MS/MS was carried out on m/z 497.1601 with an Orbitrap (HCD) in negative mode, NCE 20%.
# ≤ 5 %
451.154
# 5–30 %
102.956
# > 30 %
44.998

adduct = [M+HCOO]-
candidate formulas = C23H17FN10 (-0.6 ppm), C24H25ClN4O3 (+0.8 ppm), C16H29ClN6O5S (+2.3 ppm), C20H31F2O5PS (+4.7 ppm); 128 CHNOPSFCl formulas within 5 ppm
formula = C24H25ClN4O3
fragments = 451.154 C24H24ClN4O3-
rdbe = 14
smiles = c1(-c2ccccc2Cl)noc(C)c1C(=O)NCc1ccccc1N1CCN(C(C)=O)CC1
